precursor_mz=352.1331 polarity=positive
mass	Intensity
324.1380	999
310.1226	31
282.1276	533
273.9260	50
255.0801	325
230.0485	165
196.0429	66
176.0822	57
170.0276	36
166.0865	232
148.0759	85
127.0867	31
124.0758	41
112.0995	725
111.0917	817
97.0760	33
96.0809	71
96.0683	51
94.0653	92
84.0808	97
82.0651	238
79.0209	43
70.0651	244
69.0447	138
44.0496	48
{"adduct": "[M+H]+", "formula": "C16H21N3O4S", "rdbe": "8", "smiles": "CC(=O)Nc1cc(S(=O)(=O)N2CCN(C3CC3)C(=O)C2)ccc1C", "instrument": "Orbitrap ID-X", "collision_energy": "30% (normalized)"}
